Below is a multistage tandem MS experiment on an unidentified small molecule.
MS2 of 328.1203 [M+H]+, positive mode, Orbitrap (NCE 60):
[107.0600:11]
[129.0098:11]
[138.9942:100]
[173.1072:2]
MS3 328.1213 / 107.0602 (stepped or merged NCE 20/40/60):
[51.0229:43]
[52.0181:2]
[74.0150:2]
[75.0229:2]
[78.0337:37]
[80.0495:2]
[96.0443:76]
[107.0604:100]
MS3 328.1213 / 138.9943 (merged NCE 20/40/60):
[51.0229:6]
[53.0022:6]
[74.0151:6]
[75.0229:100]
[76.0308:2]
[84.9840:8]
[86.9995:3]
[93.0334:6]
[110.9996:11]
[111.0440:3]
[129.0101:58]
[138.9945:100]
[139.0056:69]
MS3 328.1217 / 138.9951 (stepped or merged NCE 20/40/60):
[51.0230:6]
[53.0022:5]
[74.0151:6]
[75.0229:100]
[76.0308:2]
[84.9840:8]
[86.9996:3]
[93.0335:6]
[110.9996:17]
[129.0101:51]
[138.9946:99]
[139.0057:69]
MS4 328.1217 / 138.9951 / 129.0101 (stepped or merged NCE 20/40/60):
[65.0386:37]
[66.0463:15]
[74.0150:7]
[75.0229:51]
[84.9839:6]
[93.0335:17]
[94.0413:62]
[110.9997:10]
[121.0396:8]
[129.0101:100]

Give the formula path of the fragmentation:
C18H19ClN3O+, minus C12H12ClNO gives C6H7N2+
C18H19ClN3O+, minus C11H15N3 gives C7H4ClO+
C18H19ClN3O+, minus C11H15N3 gives C7H4ClO+
{"formula": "C18H18ClN3O", "smiles": "O=C(c1cccc(Cl)c1)N1CCC2CN(c3ccccn3)CC21"}
